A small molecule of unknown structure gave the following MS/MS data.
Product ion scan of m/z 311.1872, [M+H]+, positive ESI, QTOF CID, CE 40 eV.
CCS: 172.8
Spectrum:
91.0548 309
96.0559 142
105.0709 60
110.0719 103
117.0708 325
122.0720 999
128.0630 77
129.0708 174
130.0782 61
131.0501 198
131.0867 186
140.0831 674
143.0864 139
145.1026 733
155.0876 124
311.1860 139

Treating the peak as [M+H]+ leaves a neutral of 311.1872 - 1.0073 = 310.1799 Da.
10 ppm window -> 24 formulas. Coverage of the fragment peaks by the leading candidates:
C18H22N4O +1.8 ppm, 100%
C15H23FN4O2 -1.9 ppm, 100%
C11H19FN10 +6.8 ppm, 100%
Fragments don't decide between C18H22N4O and C11H19FN10 here. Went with C18H22N4O (+1.8 ppm, RDBE 10).
Taking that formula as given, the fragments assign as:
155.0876 C12H11+, loss of C6H12N4O
145.1026 C11H13+, loss of C7H10N4O
143.0864 C11H11+, loss of C7H12N4O
131.0867 C10H11+, loss of C8H12N4O
129.0708 C10H9+, loss of C8H14N4O
122.0720 C6H8N3+, loss of C12H15NO
117.0708 C9H9+, loss of C9H14N4O
96.0559 C4H6N3+, loss of C14H17NO
91.0548 C7H7+, loss of C11H16N4O; benzyl/tropylium
Suggested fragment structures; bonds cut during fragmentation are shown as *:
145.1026 *C1(CCc2ccccc2)CC1
143.0864 *C1(CCc2ccccc2)CC1
122.0720 *C1CCc2ncnn2C1
91.0548 *Cc1ccccc1
On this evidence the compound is 1-(2-phenylethyl)-N-{5H,6H,7H,8H-[1,2,4]triazolo[1,5-a]pyridin-6-yl}cyclopropane-1-carboxamide (C18H22N4O), SMILES O=C(NC1CCc2ncnn2C1)C1(CCc2ccccc2)CC1.
